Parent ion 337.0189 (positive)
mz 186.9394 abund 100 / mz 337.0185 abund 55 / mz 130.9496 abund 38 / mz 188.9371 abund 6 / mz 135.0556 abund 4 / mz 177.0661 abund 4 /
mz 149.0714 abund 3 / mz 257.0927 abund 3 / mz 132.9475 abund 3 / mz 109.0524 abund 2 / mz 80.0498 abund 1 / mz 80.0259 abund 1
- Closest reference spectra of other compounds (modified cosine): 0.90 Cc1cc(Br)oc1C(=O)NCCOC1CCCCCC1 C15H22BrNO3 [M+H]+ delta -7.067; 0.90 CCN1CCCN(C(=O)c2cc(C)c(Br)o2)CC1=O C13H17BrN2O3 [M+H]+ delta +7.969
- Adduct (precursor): [M+H]+
- Formula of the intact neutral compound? C14H13BrN2O3
- Structural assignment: Cc1ccc2c(n1)OCCN2C(=O)c1cc(C)c(Br)o1
- MS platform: Bruker timsTOF Pro 2
- Collision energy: 20/40/60 eV combined
- CCS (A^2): 168.3
